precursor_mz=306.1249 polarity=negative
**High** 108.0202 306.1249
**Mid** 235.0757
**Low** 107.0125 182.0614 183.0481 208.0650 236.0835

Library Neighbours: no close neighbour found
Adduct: [M-H]-
Candidate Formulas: C18H17N3O2 (+0.3 ppm), C12H22ClF4NO (-1.4 ppm), C15H21ClF3N (+2.3 ppm), C15H18FN3O3 (-3.4 ppm); 16 CHNOPSFCl formulas within 5 ppm
Formula: C18H17N3O2
Smiles: O=C(Nc1cnn(C2CCOC2)c1)c1cccc2ccccc12
Instrument: Orbitrap ID-X
Collision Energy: stepped or merged NCE 20/45/60
